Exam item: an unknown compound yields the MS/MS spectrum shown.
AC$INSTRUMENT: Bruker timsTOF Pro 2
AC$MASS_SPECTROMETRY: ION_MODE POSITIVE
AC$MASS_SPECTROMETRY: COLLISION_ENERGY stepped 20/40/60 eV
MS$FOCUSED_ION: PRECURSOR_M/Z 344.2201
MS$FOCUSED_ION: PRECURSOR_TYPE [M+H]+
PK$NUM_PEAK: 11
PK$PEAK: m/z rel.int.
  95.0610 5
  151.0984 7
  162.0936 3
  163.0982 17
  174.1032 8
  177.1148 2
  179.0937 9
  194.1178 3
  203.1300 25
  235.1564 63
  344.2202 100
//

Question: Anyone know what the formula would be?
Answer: C17H25N7O
Question: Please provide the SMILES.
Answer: COC1CC(CNc2nccc(C)n2)N(c2cc(N(C)C)ncn2)C1
Question: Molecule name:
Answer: 6-[(2R,4R)-4-methoxy-2-{[(4-methylpyrimidin-2-yl)amino]methyl}pyrrolidin-1-yl]-N,N-dimethylpyrimidin-4-amine
